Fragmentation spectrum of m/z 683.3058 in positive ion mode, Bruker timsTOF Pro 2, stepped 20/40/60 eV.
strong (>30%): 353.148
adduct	[2M+Na]+
neutral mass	330.1580
formula	C18H22N2O4
